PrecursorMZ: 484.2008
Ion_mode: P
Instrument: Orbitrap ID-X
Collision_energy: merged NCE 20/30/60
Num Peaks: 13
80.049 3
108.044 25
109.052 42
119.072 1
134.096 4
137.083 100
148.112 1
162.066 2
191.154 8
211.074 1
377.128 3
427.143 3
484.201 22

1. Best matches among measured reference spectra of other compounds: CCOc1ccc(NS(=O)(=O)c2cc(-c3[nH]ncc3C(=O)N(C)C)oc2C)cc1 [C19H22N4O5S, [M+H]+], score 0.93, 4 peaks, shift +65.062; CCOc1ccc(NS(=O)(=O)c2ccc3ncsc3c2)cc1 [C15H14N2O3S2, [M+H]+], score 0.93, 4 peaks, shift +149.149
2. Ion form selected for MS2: [M+H]+
3. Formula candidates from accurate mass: C13H29ClF3N9O5 (+0.6 ppm), C24H29N5O4S (-1.0 ppm), C18H28F3N5O7 (-1.2 ppm), C23H27FN7O2P (-2.6 ppm); 129 CHNOPSFCl formulas within 5 ppm
4. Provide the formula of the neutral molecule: C24H29N5O4S
5. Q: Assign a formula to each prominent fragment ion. 191.154 C12H19N2+; 109.052 C6H7NO+; 108.044 C6H6NO+
6. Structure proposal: O=S(=O)(Nc1ccc(OCC)cc1)c1cc(C(=O)N2CCN(c3cccc(C)c3)C(C)C2)n[nH]1
